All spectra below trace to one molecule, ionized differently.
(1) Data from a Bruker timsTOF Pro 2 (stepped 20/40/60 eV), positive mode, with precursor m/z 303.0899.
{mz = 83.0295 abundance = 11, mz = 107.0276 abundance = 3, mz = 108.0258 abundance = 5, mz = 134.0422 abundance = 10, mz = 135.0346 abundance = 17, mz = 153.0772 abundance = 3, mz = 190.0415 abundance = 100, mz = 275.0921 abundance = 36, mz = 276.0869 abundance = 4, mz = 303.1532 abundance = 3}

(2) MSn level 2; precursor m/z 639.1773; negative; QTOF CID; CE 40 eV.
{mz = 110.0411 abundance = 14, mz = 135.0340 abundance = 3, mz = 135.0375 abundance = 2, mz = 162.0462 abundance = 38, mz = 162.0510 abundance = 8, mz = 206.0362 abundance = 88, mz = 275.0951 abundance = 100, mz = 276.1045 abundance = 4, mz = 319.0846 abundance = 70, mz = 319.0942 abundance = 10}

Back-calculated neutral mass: 320.0932 from 303.0899 as [M+H-H2O]+; 320.0923 from 639.1773 as [2M-H]-.
1. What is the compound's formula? C14H13FN4O4
2. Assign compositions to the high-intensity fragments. from the [M+H-H2O]+ precursor, 275.0921 C13H12FN4O2+; 190.0415 C9H5FN3O+; 153.0772 C6H9N4O+
3. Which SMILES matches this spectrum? O=C(O)C1COCCN1C(=O)c1cnn(-c2ccc(F)cc2)n1
4. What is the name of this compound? 4-[2-(4-fluorophenyl)-2H-1,2,3-triazole-4-carbonyl]morpholine-3-carboxylic acid
